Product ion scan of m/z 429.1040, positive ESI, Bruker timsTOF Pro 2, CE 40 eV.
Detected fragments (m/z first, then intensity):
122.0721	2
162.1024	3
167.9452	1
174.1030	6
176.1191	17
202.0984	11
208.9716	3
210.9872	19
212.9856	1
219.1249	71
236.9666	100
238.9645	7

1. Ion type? [M+H]+
2. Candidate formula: C19H21BrN6O
3. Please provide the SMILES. Cc1nc2ccc(Br)cn2c1C(=O)N1CCCC(c2n[nH]c(C3CC3)n2)C1
4. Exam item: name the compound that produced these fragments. 1-{6-bromo-2-methylimidazo[1,2-a]pyridine-3-carbonyl}-3-(5-cyclopropyl-1H-1,2,4-triazol-3-yl)piperidine
